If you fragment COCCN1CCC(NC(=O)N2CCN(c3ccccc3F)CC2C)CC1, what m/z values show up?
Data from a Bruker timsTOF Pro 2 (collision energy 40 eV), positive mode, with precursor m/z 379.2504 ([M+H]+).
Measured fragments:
[110.0974, 4] (C7H12N+)
[140.1078, 2] (C8H14NO+)
[142.1236, 13] (C8H16NO+)
[152.0878, 5] (C9H11FN+)
[153.1033, 65]
[185.1295, 100] (C9H17N2O2+)
[195.1302, 8] (C11H16FN2+)
[221.1093, 5] (C12H14FN2O+)
Ion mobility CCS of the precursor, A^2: 196.6
